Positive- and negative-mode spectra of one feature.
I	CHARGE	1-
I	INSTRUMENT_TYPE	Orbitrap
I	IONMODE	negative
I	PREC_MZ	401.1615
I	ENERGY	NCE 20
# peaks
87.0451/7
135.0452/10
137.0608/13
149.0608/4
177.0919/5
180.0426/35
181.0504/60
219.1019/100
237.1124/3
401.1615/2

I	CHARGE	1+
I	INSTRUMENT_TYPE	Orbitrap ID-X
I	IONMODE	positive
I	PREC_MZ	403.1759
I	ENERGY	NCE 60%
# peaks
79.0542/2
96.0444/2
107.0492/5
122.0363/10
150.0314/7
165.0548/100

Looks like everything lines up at 402.1688 from 401.1615 as [M-H]-; 402.1686 from 403.1759 as [M+H]+ neutral.
formula	C22H26O7
fragments	from the [M+H]+ precursor, 165.0548 C9H9O3+, 150.0314 C8H6O3+, 122.0363 C7H6O2+, 107.0492 C7H7O+
class	Organoheterocyclic compounds / Azaphilones
smiles	CCCC1=CC2=C(CO1)C(=O)C(C)(OC(=O)c1c(C)cc(OC)cc1O)C(O)C2
